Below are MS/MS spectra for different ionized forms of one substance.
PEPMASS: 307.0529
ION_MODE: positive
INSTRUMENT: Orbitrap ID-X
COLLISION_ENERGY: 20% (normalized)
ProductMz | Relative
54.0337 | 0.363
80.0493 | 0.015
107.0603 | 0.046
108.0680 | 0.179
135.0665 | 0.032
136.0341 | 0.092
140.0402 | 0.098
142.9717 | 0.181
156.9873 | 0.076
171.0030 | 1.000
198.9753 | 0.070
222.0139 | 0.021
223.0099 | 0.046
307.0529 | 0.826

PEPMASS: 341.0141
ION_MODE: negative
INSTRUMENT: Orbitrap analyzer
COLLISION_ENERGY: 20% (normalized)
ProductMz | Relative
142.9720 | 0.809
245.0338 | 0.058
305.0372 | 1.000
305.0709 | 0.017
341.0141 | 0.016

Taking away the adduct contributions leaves 306.0456 from 307.0529 as [M+H]+; 306.0447 from 341.0141 as [M+Cl]-.
- What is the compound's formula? C12H11ClN6S
- MS2 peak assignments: from the [M+Cl]- precursor, 305.0372 C12H10ClN6S-; 142.9720 C6H4ClS-
- Best-matching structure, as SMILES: Clc1ccc(SCCNc2ccc3nnnn3n2)cc1
